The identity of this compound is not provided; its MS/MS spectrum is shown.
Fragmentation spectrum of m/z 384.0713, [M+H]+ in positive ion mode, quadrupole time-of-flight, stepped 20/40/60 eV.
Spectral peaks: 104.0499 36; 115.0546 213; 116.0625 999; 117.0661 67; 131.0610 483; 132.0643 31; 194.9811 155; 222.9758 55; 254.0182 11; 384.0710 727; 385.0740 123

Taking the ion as [M+H]+, the neutral mass is 384.0713 - 1.0073 = 383.0640 Da.
Allowing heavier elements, C19H18BrN3O fits at +1.8 ppm (RDBE 12).
Candidate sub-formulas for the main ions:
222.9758 C10H8BrO+, loss of C9H11N3
194.9811 C9H8Br+, loss of C10H11N3O
131.0610 C8H7N2+, loss of C11H12BrNO
116.0625 C9H8+, loss of C10H11BrN3O
115.0546 C9H7+, loss of C10H12BrN3O
Structure: CN(Cc1nc2ccccc2[nH]1)C(=O)C1(c2ccc(Br)cc2)CC1 (C19H18BrN3O).
